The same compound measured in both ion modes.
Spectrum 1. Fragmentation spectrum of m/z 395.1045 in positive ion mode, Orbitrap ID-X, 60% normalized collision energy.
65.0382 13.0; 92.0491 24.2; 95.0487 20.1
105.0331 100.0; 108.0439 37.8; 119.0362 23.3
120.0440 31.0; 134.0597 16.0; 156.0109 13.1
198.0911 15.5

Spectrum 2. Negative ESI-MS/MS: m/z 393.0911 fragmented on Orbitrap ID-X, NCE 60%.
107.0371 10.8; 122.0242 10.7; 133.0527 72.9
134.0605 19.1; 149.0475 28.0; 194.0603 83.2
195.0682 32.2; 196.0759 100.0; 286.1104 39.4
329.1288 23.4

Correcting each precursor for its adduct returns 394.0972 from 395.1045 as [M+H]+; 394.0984 from 393.0911 as [M-H]-.
{"formula": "C21H18N2O4S", "fragments": "from the [M-H]- precursor, 196.0759 C13H10NO-; 194.0603 C13H8NO-; 134.0605 C8H8NO-; 133.0527 C8H7NO-", "smiles": "CC(=O)Nc1ccc(S(=O)(=O)Nc2ccc(C(=O)c3ccccc3)cc2)cc1"}
